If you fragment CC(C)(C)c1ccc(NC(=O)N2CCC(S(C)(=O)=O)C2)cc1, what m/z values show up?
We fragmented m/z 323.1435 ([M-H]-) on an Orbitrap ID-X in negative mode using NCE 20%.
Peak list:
strong (>30%): 78.9853 [CH3O2S-]
medium (5-30%): 63.9619 [O2S-] 174.0221 323.1425 [C16H23N2O3S-]
weak (<5%): 41.9980 [CNO-]
